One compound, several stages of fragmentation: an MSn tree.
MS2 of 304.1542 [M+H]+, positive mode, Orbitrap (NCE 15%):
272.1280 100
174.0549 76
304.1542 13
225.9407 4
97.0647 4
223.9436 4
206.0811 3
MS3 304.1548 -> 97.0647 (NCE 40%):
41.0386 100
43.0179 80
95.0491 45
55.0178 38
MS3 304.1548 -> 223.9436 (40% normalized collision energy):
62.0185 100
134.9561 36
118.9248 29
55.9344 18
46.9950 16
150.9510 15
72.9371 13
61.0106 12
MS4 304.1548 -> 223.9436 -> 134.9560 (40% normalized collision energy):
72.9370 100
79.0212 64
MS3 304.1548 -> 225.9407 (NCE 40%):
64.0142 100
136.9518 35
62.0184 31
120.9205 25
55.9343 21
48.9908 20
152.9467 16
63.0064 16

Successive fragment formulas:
C17H22NO4+ -(C11H13NO3)-> C6H9O+
Formula	C17H21NO4
Smiles	COCc1c(C(=O)NC2(C)CCOCC2)oc2ccccc12
